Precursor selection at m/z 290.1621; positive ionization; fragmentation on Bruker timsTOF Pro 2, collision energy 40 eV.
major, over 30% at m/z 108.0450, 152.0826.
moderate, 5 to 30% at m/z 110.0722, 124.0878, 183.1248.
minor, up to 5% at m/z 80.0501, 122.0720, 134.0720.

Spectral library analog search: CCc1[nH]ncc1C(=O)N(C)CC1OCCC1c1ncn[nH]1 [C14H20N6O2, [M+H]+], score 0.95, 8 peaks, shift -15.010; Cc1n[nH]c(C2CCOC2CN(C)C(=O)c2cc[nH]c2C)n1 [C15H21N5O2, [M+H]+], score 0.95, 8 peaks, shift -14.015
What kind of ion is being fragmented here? [M+H]+
So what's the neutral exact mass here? 289.1539
Candidate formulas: C9H22F3N5S (+0.1 ppm), C11H20FN5O3 (-0.7 ppm), C14H19N5O2 (+3.3 ppm); 13 CHNOPSFCl formulas within 10 ppm
Q: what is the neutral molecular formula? C14H19N5O2
Which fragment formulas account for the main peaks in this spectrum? 183.1248 C8H15N4O+; 152.0826 C7H10N3O+; 124.0878 C6H10N3+; 110.0722 C5H8N3+; 108.0450 C6H6NO+
What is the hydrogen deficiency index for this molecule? 8
Identify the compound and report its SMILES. c1[nH]cc(C(=O)N(C)CC2OCCC2c2ncn[nH]2)c1C
